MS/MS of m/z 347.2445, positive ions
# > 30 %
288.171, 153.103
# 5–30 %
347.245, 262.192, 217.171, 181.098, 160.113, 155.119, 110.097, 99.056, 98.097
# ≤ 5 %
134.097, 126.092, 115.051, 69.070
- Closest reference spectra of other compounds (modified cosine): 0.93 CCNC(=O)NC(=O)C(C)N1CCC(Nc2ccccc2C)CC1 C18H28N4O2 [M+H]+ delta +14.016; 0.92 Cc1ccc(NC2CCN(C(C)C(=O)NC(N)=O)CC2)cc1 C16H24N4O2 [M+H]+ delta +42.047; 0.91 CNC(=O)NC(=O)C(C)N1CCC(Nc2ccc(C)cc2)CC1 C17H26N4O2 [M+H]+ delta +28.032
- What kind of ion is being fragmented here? [M+H]+
- What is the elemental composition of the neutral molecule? C19H30N4O2
- Which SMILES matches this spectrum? Cc1ccccc1NC1CCN(C(C)C(=O)NC(=O)NC(C)C)CC1
- Instrument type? Bruker timsTOF Pro 2
- Collision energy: stepped 20/40/60 eV
- Collision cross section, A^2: 193.6
